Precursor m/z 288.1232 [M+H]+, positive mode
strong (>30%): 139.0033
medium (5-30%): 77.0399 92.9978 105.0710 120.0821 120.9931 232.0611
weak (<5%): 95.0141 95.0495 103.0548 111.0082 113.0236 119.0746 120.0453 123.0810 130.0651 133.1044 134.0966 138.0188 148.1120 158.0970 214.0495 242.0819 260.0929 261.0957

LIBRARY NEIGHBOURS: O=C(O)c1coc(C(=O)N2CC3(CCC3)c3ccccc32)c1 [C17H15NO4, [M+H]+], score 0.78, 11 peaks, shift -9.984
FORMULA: C16H17NO4
GROUPS: carboxylic acid, amide, benzene ring, furan
SMILES: CCc1ccc(CC)c(NC(=O)c2cc(C(=O)O)co2)c1
INSTRUMENT: Bruker timsTOF Pro 2
COLLISION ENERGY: 40 eV
CCS: 171.6
